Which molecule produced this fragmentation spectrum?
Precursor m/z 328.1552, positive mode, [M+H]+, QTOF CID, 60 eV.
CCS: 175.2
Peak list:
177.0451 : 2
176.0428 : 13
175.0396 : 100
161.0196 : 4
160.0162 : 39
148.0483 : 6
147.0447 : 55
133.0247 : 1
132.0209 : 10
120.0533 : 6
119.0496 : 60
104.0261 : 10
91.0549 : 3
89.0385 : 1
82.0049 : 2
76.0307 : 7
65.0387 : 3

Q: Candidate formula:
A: C19H21NO4
Q: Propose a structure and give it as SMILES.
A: COc1ccc2occ(C(=O)N3CC4CC5CC4C3C5OC)c2c1
